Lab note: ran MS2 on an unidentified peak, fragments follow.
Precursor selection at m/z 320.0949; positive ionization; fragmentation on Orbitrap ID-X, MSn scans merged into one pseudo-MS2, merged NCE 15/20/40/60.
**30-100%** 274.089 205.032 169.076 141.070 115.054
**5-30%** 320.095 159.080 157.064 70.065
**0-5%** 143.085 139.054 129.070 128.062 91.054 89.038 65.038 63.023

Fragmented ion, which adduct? [M+H]+
Formula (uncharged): C16H17NO4S
Annotation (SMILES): Cc1ccc(S(=O)(=O)N2CCCC2C(=O)O)c2ccccc12
Compound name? 1-[(4-methyl-1-naphthyl)sulfonyl]proline
